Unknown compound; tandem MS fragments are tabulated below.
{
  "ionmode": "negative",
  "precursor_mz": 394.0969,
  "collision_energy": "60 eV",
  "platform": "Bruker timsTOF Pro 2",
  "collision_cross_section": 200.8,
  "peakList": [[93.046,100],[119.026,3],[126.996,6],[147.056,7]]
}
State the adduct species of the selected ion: [M-H]-
Assigned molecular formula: C21H18ClN3O3
Give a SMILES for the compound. O=C(CCNC(=O)c1ccc(Oc2cccc(Cl)c2)cc1)Nc1ccccn1
